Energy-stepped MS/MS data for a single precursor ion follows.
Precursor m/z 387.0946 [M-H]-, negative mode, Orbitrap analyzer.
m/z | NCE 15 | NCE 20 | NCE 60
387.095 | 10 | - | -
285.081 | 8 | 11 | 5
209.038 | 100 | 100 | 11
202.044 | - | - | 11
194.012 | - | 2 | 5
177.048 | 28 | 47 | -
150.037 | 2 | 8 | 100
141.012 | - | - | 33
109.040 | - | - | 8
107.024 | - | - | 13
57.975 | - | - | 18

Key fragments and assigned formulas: 177.048 C9H9N2S-, 150.037 C8H8NS-, 141.012 C5H5N2OS-, 107.024 C5H3N2O-
Formula: C18H20N4O2S2
Propose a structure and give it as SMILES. CCC(Sc1nc(=O)cc(C)[nH]1)C(=O)Nc1sc2c(c1C#N)CCCC2
